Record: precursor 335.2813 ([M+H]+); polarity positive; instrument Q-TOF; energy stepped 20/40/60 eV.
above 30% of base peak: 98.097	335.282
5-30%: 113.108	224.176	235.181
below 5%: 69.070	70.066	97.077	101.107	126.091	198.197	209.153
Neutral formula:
C19H34N4O
SMILES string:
N1(CC2CCN(C(=O)NCC3CC=CCC3)CC2)CCN(C)CC1
